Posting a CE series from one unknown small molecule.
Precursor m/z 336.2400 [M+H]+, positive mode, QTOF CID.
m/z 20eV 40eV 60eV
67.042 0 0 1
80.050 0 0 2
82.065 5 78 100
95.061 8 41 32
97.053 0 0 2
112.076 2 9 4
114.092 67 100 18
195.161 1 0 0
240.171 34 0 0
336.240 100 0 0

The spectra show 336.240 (C17H30N5O2+) as the strongest signal at low energy, with 82.065 (C5H8N+) taking its place at high energy.
FRAGMENTS	240.171 C12H22N3O2+; 114.092 C6H12NO+; 95.061 C5H7N2+; 82.065 C5H8N+
FORMULA	C17H29N5O2
SMILES	COC1CC(C(=O)N2CCCN(Cc3cnn(C)c3)CC2)N(C)C1
NAME	1-[(2S,4S)-4-methoxy-1-methylpyrrolidine-2-carbonyl]-4-[(1-methyl-1H-pyrazol-4-yl)methyl]-1,4-diazepane
